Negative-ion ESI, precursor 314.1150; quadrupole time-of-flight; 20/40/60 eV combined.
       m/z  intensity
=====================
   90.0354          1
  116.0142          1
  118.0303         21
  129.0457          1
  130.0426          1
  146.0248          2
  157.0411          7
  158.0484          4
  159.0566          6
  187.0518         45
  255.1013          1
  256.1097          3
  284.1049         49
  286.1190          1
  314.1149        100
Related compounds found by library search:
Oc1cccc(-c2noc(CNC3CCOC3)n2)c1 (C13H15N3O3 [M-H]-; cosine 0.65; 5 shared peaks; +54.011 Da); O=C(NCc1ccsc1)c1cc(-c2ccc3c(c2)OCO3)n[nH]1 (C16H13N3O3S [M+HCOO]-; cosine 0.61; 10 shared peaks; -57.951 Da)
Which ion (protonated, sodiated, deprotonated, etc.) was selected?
[M-H]-
From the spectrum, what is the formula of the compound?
C16H17N3O4
Composition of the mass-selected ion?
C16H16N3O4-
Which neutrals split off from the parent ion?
CH2O (formaldehyde) to 284.1049
Annotated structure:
O1COc2ccc(-c3cc(C(=O)NCC4(C)COC4)[nH]n3)cc21
